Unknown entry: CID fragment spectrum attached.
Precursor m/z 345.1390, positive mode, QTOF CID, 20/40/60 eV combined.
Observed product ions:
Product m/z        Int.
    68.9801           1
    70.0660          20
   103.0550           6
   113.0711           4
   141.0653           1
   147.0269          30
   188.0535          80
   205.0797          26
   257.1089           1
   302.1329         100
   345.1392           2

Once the [M+H]+ adduct is accounted for, M = 345.1390 - 1.0073 = 344.1317 Da.
At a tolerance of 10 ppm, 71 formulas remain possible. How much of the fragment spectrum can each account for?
C13H23ClF2N2O4 +0.8 ppm, 78%
C9H22ClFN8OS +2.1 ppm, 79%
C11H19F3N4O5 +2.8 ppm, 89%
C17H20N4O2S +3.0 ppm, 91%
C9H24N6O4S2 +4.9 ppm, 68%
Assigned: C17H20N4O2S; ppm error +3.0; rings + double bonds 10.
Breaking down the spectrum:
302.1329 C16H20N3OS+, loss of isocyanic acid (CHNO)
205.0797 C11H13N2S+, loss of C6H8N2O2
188.0535 C11H10NS+, loss of C6H11N3O2
113.0711 C5H9N2O+, loss of C12H12N2OS
70.0660 C4H8N+, loss of C13H13N3O2S; pyrrolinium (proline/pyrrolidine immonium)
Which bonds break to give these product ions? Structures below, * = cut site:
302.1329 *N1CCCC1C(=O)NCc1cccc(-c2csc(C)n2)c1
205.0797 *NCc1cccc(-c2csc(C)n2)c1
188.0535 *Cc1cccc(-c2csc(C)n2)c1
113.0711 *C1CCCN1C(N)=O
Our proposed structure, Cc1nc(-c2cccc(CNC(=O)C3CCCN3C(N)=O)c2)cs1, matches the formula C17H20N4O2S.
